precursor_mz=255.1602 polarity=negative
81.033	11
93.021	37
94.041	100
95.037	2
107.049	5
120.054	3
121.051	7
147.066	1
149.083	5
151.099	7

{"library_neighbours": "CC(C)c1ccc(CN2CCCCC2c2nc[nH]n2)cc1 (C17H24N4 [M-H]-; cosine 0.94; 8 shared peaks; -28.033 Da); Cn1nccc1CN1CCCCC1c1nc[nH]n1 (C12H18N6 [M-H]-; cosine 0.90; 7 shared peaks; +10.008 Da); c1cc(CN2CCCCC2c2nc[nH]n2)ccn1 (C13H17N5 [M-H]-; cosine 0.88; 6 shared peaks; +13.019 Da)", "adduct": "[M-H]-", "formula": "C15H20N4", "fragments": "151.099 C7H11N4-, 121.051 C5H5N4-, 94.041 C4H4N3-, 93.021 C3HN4-, 81.033 C3H3N3-", "smiles": "Cc1ccccc1CN1CCCCC1c1nc[nH]n1", "instrument": "Bruker timsTOF Pro 2", "collision_energy": "60 eV", "ccs": "164.1"}
